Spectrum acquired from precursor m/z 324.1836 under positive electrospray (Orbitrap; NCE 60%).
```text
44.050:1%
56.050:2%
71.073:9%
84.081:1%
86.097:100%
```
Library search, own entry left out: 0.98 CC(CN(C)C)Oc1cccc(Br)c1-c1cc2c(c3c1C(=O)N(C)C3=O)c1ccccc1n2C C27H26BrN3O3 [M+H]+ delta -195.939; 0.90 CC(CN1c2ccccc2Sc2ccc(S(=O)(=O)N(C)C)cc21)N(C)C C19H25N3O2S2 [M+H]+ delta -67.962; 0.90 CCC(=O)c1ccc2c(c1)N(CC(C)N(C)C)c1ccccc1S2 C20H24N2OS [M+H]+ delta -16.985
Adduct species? [M+H]+
Monoisotopic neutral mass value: 323.1764
Molecular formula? C17H26ClN3O
Resolved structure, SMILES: CCC(C(=O)NC1CCN(C)C1c1ccc(Cl)cc1)N(C)C
